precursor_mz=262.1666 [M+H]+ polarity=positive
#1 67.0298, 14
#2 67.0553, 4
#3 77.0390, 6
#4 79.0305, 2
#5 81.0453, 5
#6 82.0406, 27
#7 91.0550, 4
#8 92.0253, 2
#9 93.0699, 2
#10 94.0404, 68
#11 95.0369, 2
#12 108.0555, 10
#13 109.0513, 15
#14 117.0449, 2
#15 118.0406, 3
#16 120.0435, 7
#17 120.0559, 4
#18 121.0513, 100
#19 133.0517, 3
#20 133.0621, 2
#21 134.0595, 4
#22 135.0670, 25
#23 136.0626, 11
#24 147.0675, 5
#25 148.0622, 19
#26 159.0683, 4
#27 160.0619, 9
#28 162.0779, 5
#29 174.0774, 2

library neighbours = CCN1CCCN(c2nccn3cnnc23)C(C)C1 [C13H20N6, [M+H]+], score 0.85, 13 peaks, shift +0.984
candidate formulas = C13H19N5O (+1.4 ppm), C10H20FN5O2 (-3.0 ppm), C11H24N3O2P (-4.9 ppm), C12H24ClN3O (-5.6 ppm), C12H23NO5 (+6.5 ppm); 7 CHNOPSFCl formulas within 10 ppm
formula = C13H19N5O
fragments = 162.0779 C7H8N5+; 160.0619 C7H6N5+; 148.0622 C6H6N5+; 147.0675 C7H7N4+; 136.0626 C5H6N5+; 121.0513 C5H5N4+; 91.0550 C7H7+; 77.0390 C6H5+
smiles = COCC1CCCN(c2nccn3cnnc23)CC1
instrument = Bruker timsTOF Pro 2
collision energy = 60 eV
ccs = 158.8
